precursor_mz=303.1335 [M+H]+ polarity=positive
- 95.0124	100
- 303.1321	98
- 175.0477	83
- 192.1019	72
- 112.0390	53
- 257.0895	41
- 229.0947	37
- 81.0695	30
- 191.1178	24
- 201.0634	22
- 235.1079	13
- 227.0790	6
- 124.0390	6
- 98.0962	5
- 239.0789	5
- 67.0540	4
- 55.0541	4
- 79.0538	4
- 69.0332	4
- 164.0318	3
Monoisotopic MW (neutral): 302.1267. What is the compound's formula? C16H18N2O4. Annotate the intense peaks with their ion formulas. 192.1019 C11H14NO2+; 112.0390 C5H6NO2+; 95.0124 C5H3O2+. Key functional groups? amide; furan. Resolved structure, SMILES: N(C(=O)c1ccco1)C1CCCCC1NC(=O)c1ccco1. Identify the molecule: N-[2-(2-furoylamino)cyclohexyl]-2-furamide. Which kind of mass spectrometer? Orbitrap ID-X. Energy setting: NCE 20/30/45/60 merged.
